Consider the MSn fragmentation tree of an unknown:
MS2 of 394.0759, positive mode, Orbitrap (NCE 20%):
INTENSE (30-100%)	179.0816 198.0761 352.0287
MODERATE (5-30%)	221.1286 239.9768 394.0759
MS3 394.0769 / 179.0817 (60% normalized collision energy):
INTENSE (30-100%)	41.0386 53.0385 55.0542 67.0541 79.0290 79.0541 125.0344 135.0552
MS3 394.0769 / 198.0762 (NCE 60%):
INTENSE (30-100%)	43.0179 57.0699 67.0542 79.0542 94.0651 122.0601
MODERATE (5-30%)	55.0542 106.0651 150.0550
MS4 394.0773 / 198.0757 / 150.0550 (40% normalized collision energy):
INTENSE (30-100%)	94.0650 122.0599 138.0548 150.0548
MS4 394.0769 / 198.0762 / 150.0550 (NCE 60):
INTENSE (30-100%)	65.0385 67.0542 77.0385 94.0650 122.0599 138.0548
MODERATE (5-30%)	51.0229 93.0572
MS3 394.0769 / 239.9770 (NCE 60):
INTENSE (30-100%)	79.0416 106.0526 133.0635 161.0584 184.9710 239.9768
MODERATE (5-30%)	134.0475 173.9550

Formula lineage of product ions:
C17H21BrN3O3+, minus C8H10BrNO gives C9H11N2O2+
C17H21BrN3O3+, minus C9H14O2 gives C8H7BrN3O+
Fragmented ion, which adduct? [M+H]+. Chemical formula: C17H20BrN3O3. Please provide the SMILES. CC(C)N(C(=O)c1coc(C2CCOCC2)n1)c1ccc(Br)cn1.
